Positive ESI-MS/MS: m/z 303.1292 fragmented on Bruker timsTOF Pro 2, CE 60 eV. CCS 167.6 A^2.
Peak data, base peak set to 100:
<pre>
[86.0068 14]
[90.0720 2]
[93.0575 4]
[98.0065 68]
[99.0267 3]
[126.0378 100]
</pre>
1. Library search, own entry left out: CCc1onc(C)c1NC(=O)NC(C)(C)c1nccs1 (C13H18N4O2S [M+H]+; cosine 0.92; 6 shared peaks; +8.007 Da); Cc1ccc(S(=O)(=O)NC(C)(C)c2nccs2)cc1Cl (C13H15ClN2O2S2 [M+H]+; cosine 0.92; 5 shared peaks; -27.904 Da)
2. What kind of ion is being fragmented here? [M+H]+
3. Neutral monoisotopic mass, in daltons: 302.1213
4. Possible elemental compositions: C9H20F2N4O3S (-1.6 ppm), C12H19FN4O2S (+2.1 ppm), C17H16F2N2O (-3.8 ppm), C9H23N2O7P (-7.8 ppm), C12H16F2N4O3 (+9.5 ppm); 38 CHNOPSFCl formulas within 10 ppm
5. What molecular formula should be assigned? C12H19FN4O2S
6. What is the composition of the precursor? C12H20FN4O2S+
7. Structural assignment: CCC(NC(=O)NC(C)C(=O)NCCF)c1nccs1
